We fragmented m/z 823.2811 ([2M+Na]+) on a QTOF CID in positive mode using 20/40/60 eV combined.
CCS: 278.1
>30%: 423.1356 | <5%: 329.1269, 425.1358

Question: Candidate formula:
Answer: C21H24N2O4S
